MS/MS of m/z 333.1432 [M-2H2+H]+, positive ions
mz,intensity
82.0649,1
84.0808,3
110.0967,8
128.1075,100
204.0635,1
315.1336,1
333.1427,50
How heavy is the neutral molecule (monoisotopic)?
336.1685
Identify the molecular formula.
C17H24N2O5
What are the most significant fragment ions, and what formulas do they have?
128.1075 C7H14NO+, 110.0967 C7H12N+
What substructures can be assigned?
amide; methoxy; benzene ring; morpholine
Give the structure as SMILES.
COc1ccc(CNC(=O)CCC(=O)N2CCOCC2)cc1OC
Instrument:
Bruker timsTOF Pro 2
Energy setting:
20/40/60 eV combined
Collision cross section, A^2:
180.5
